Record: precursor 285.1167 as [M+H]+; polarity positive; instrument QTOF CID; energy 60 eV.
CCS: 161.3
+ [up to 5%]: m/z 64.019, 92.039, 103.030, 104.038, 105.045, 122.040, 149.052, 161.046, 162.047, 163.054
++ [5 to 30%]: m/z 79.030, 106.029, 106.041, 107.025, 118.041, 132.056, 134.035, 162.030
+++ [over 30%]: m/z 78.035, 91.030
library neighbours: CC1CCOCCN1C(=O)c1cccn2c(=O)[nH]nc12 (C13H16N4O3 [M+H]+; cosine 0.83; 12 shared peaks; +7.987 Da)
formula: C12H14F2N4O2
smiles: CC(C)N(CC(F)F)C(=O)c1cccn2c(=O)[nH]nc12
